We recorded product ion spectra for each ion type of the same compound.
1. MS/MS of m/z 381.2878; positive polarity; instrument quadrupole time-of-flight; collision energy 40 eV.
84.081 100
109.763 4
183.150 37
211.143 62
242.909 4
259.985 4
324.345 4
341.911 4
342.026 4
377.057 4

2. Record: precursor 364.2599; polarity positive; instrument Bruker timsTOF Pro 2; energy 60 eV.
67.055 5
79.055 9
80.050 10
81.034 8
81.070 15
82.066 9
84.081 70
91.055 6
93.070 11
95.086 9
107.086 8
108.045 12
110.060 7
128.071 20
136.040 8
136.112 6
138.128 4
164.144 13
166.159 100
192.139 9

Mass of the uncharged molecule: 363.2540 from 381.2878 as [M+NH4]+, 363.2526 from 364.2599 as [M+H]+.
formula: C20H33N3O3
fragments: from the [M+H]+ precursor, 166.159 C11H20N+; 164.144 C11H18N+; 108.045 C6H6NO+; 84.081 C5H10N+; 81.070 C6H9+
smiles: CN(C)C(CNC(=O)N1CCCCC1C1CCCCC1O)c1ccco1
